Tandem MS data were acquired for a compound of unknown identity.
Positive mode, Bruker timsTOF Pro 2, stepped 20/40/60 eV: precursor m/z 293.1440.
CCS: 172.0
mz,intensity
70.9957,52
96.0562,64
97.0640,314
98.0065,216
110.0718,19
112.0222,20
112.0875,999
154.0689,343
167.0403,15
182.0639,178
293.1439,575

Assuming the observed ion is [M+H]+, M is 293.1440 - 1.0073 = 292.1367 Da.
Of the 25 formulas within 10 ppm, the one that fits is C14H20N4OS (+3.2 ppm, RDBE 7).
MS2 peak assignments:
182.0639 C9H12NOS+, loss of C5H9N3
154.0689 C8H12NS+, loss of C6H9N3O
112.0875 C5H10N3+, loss of C9H11NOS
98.0065 C4H4NS+, loss of C10H17N3O
96.0562 C4H6N3+, loss of C10H15NOS
Which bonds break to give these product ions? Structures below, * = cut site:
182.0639 *C(=O)Cc1csc(C(C)(C)C)n1
154.0689 *Cc1csc(C(C)(C)C)n1
112.0875 *N(C)c1ccn(C)n1
98.0065 *Cc1csc(*)n1
Result: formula C14H20N4OS, SMILES CN(C(=O)Cc1csc(C(C)(C)C)n1)c1ccn(C)n1
